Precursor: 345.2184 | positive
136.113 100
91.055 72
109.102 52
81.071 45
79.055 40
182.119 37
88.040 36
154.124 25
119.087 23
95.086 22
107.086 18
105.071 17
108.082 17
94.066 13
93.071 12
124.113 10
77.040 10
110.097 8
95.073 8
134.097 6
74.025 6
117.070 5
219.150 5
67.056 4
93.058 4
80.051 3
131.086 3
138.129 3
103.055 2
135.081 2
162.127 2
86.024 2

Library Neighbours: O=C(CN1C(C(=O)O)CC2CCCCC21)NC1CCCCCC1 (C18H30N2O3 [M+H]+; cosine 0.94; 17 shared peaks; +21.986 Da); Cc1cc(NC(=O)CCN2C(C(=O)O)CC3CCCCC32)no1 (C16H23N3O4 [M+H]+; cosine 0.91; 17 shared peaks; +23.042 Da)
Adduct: [M+H]+
Formula: C20H28N2O3
Precursor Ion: C20H29N2O3+
Fragments: 136.113 C9H14N+, 109.102 C8H13+, 91.055 C7H7+
Rdbe: 8
Smiles: O=C(CN1C(C(=O)O)CC2CCCCC21)NCCCc1ccccc1
Name: 1-{[(3-phenylpropyl)carbamoyl]methyl}-octahydro-1H-indole-2-carboxylic acid
Instrument: Bruker timsTOF Pro 2
Collision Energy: 60 eV
Ccs: 181.4
